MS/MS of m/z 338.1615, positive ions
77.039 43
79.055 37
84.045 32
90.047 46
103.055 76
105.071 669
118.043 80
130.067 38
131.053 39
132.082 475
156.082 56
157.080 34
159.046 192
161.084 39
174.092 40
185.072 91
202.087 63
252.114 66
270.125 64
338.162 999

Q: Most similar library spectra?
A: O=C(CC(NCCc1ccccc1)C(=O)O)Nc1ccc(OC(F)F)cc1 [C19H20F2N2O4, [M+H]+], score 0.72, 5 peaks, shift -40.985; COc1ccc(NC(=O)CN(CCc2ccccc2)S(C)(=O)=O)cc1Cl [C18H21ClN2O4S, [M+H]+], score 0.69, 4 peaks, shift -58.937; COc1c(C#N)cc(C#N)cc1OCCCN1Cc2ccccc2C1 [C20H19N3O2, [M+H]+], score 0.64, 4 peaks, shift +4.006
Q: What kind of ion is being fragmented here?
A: [M+H]+
Q: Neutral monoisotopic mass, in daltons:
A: 337.1539
Q: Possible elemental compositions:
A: C18H19N5O2 (+1.0 ppm), C15H20FN5O3 (-2.4 ppm), C14H27NO6S (-5.0 ppm), C11H24FN7S2 (+7.0 ppm), C14H25ClFN3O3 (-7.8 ppm); 38 CHNOPSFCl formulas within 10 ppm
Q: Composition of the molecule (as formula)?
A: C18H19N5O2
Q: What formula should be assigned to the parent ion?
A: C18H20N5O2+
Q: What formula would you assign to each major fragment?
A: 270.125 C15H16N3O2+, 252.114 C15H14N3O+, 202.087 C12H12NO2+, 185.072 C11H9N2O+, 159.046 C10H7O2+, 132.082 C9H10N+, 118.043 C8H6O+, 103.055 C8H7+
Q: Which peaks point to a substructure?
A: 77.039 = phenyl
Q: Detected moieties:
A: amide, alcohol, benzene ring, imidazole, pyrazole
Q: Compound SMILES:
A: c1cn(Cc2ccc(C(=O)NC3CC(O)C3n3cccn3)cc2)cn1
Q: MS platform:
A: Bruker timsTOF Pro 2
Q: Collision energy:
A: 20/40/60 eV combined
Q: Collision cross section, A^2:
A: 194.3
